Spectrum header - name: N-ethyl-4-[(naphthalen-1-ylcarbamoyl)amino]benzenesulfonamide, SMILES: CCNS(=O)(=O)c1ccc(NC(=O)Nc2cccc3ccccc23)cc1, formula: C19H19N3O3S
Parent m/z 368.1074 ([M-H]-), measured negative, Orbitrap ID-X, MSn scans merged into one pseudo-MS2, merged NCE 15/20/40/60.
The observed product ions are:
# TALL, over 30%
91.043 [C6H5N-] 92.050 [C6H6N-] 107.005 [C2H5NO2S-] 107.038 155.005 [C6H5NO2S-] 199.054 [C8H11N2O2S-] 225.034 [C9H9N2O3S-]
# MEDIUM, 5 to 30%
63.962 [O2S-]
